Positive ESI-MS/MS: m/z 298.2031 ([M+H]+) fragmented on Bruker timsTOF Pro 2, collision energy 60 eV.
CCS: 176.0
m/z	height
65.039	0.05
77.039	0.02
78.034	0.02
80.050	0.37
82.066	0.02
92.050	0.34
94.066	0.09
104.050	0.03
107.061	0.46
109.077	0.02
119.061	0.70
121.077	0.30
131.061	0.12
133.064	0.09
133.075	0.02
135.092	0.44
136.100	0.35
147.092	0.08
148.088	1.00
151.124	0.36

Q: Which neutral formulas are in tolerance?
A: C17H23N5 (+1.6 ppm), C9H27N7O2S (+3.8 ppm), C11H28ClN5O2 (+9.0 ppm); 13 CHNOPSFCl formulas within 10 ppm
Q: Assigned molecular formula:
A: C17H23N5
Q: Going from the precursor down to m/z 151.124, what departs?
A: C8H9N3
Q: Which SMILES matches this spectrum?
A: n1c2c(n(C)c1C(C)C)CCN(c1ncnc3c1CCC3)C2
